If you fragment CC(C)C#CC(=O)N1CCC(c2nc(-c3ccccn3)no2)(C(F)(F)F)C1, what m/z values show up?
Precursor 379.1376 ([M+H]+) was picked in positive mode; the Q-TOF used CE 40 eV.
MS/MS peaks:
Mz = [65.0387, 67.0543, 78.0341, 95.0494, 120.0563, 132.0564, 137.0211, 146.0366, 166.0491, 245.0836, 265.0898, 285.0959]
RelativeIntensity = [14, 44, 10, 100, 5, 5, 3, 20, 4, 13, 20, 4]
ann = ["C5H5+", "C5H7+", "C5H4N+", "C6H7O+", "", "", "", "", "C6H7F3NO+", "C12H10FN4O+", "C12H11F2N4O+", "C12H12F3N4O+"]
